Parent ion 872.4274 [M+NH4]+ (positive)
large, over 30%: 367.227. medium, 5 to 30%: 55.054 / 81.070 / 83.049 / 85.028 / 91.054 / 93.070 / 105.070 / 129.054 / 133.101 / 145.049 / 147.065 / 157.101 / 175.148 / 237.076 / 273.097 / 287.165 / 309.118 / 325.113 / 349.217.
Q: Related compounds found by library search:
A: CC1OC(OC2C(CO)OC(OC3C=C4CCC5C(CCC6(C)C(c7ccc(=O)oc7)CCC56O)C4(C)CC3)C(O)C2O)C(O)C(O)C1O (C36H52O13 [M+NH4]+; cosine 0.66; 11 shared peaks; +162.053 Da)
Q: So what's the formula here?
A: C42H62O18
Q: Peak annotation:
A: 367.227 C24H31O3+; 309.118 C12H21O9+; 273.097 C12H17O7+; 83.049 C5H7O+; 81.070 C6H9+
Q: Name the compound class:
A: Lipids and lipid-like molecules > Steroids and steroid derivatives > Steroid lactones
Q: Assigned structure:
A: CC1OC(OC2C(OC3C(O)C(CO)OC(OC4C=C5CCC6C(CCC7(C)C(c8ccc(=O)oc8)CCC67O)C5(C)CC4)C3O)OC(CO)C(O)C2O)C(O)C(O)C1O
Q: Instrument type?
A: Orbitrap ID-X, MSn scans merged into one pseudo-MS2
Q: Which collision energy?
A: merged NCE 15/20/40/60
